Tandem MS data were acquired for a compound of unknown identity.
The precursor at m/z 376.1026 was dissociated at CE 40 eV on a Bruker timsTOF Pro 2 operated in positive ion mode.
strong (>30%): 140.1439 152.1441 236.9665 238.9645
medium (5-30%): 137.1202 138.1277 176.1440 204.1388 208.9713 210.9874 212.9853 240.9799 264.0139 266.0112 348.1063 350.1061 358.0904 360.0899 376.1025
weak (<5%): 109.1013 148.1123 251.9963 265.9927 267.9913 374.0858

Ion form [M+H]+; neutral M computed as 376.1026 - 1.0073 = 375.0953.
Allowing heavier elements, C18H22BrN3O fits at +1.9 ppm (RDBE 9).
Diagnostic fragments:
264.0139 C11H11BrN3+, loss of C7H12O
236.9665 C9H6BrN2O+, loss of C9H17N
210.9874 C8H8BrN2+, loss of C10H15NO
208.9713 C8H6BrN2+, loss of C10H17NO
152.1441 C10H18N+, loss of C8H5BrN2O
140.1439 C9H18N+, loss of C9H5BrN2O
138.1277 C9H16N+, loss of C9H7BrN2O
Give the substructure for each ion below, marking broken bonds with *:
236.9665 *Cc1cc(=O)n2cc(Br)ccc2n1
152.1441 *CN1CCC2CCCCC2C1
140.1439 *N1CCC2CCCCC2C1
138.1277 *N1CCC2CCCCC2C1
Identified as O=c1cc(CN2CCC3CCCCC3C2)nc2ccc(Br)cn12 (molecular formula C18H22BrN3O).
